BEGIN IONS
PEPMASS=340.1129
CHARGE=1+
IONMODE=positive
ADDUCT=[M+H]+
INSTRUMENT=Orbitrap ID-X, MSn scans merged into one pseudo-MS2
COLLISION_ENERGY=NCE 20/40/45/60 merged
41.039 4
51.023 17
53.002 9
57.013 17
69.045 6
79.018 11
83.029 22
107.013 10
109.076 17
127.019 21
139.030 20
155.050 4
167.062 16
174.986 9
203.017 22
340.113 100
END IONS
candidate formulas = C15H15F6NO (-0.5 ppm), C15H18FN3O3S (+1.0 ppm), C13H20F2NO5P (+2.7 ppm); 38 CHNOPSFCl formulas within 5 ppm
formula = C15H18FN3O3S
fragments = 203.017 C8H8FO3S+; 109.076 C6H9N2+; 83.029 C5H4F+
smiles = CCOc1ccc(S(=O)(=O)N2CC(Cn3ccnc3)C2)cc1F
